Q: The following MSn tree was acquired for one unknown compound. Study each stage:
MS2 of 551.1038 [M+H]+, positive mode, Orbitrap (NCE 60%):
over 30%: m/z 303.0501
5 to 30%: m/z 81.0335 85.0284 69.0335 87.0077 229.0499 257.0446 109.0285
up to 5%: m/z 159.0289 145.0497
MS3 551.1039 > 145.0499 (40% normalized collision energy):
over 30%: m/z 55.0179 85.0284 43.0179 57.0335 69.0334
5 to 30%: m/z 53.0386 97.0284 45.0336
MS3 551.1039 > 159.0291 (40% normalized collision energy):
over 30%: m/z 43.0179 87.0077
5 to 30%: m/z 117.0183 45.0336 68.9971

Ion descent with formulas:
C24H23O15+ -(C18H14O11)-> C6H9O4+
C24H23O15+ -(C18H16O10)-> C6H7O5+
Elemental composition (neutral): C24H22O15
Class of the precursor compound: Flavonoids / Flavonoid glycosides
Which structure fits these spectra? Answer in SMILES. Oc1cc(O)cc2oc(-c3ccc(O)c(O)c3)c(OC3OC(COC(=O)CC(=O)O)C(O)C(O)C3O)c(=O)c12
Compound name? Quercetin 3-O-malonylglucoside
Which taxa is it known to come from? Morus alba
